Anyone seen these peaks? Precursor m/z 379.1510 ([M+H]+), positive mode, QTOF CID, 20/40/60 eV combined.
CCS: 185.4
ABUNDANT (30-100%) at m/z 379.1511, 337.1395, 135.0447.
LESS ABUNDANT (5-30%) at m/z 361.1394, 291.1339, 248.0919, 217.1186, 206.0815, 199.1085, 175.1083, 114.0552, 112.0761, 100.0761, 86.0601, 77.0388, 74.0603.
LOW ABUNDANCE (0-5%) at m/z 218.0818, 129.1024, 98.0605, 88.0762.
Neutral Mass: 378.1427
Precursor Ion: C18H23N2O7+
Fragments: 337.1395 C16H21N2O6+, 291.1339 C15H19N2O4+, 175.1083 C7H15N2O3+, 135.0447 C8H7O2+, 100.0761 C5H10NO+
Neutral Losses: C2H2O (ketene) to 337.1395
Diagnostic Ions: 135.0447 = methylenedioxybenzyl or methoxybenzoyl; 100.0761 = methylene-morpholinium
Formula: C18H22N2O7
Rdbe: 9
Groups: carboxylic acid; amide; benzene ring; morpholine
Smiles: C1(CN(CC(=O)O)C(C)=O)CN(C(=O)Cc2ccc3c(c2)OCO3)CCO1
Name: 2-[N-({4-[2-(1,3-dioxaindan-5-yl)acetyl]morpholin-2-yl}methyl)acetamido]acetic acid
